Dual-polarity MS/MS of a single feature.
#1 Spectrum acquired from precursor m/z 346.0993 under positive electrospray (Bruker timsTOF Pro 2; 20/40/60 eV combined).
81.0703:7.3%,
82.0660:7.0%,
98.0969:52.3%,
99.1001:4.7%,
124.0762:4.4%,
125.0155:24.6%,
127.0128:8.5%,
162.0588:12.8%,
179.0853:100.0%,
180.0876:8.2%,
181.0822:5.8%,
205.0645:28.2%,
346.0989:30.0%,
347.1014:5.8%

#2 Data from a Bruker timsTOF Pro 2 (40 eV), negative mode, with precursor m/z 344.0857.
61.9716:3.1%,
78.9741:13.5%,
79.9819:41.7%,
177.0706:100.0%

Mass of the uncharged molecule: 345.0920 from 346.0993 as [M+H]+, 345.0930 from 344.0857 as [M-H]-.
FORMULA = C14H20ClN3O3S
FRAGMENTS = from the [M-H]- precursor, 177.0706 C6H13N2O2S-, 79.9819 H2NO2S-, 78.9741 HNO2S-, 61.9716 NOS-
SMILES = NS(=O)(=O)CC1CCN(C(=O)NCc2cccc(Cl)c2)CC1
NAME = N-[(3-chlorophenyl)methyl]-4-(sulfamoylmethyl)piperidine-1-carboxamide
